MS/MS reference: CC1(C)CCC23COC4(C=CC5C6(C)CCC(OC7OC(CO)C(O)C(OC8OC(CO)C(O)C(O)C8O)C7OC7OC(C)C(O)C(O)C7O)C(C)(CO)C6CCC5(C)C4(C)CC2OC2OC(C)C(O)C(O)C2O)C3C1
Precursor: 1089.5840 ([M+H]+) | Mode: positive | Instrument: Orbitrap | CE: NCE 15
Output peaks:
BIG PEAKS at m/z 129.054 [C6H9O3+], 293.123, 309.118, 437.341, 455.352.
MID-SIZE PEAKS at m/z 85.028 [C4H5O2+], 111.044 [C6H7O2+], 147.065 [C6H11O4+], 165.075 [C6H13O5+], 239.092, 255.087, 257.101, 273.097, 275.113, 291.107, 407.331, 419.331, 455.175 [C18H31O13+].
SMALL PEAKS at m/z 163.060 [C6H11O5+], 419.155.
